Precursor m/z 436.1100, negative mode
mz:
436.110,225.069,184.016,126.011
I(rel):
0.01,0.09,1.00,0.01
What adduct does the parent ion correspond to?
[M-H]-
Formulas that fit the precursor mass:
C20H24ClN3O4S (-0.8 ppm), C18H20FN5O5S (+0.8 ppm), C17H24FNO9S (+3.9 ppm), C16H22F6NO4P (-4.1 ppm); 124 CHNOPSFCl formulas within 5 ppm
Which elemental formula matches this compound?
C20H24ClN3O4S
SMILES:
O=C(COc1ccc(Cl)cc1)NCCS(=O)(=O)N1CCN(c2ccccc2)CC1
MS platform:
Orbitrap ID-X
Collision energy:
15% (normalized)
